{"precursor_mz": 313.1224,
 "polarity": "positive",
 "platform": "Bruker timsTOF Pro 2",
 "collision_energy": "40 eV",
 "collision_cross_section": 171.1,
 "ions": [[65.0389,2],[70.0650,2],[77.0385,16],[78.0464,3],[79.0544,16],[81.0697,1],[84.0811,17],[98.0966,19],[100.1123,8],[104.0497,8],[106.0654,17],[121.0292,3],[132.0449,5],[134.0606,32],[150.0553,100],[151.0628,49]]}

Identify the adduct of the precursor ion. [M+H]+
Exact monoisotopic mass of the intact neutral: 312.1144
Composition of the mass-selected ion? C14H21N2O4S+
Annotated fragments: 151.0628 C8H9NO2+; 150.0553 C8H8NO2+; 134.0606 C8H8NO+; 98.0966 C6H12N+; 84.0811 C5H10N+
Deduce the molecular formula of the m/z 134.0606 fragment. C8H8NO+
Which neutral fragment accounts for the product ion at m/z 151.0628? C6H12NO2S
Which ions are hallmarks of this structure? 84.0811 = tetrahydropyridinium (piperidine type); 77.0385 = phenyl
Proposed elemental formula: C14H20N2O4S
IHD? 6
Which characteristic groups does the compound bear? carboxylic acid; aniline nitrogen; sulfonamide; benzene ring; piperidine
What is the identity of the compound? 4-{methyl[(3-methylpiperidin-1-yl)sulfonyl]amino}benzoic acid
SMILES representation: CC1CCCN(S(=O)(=O)N(C)c2ccc(C(=O)O)cc2)C1
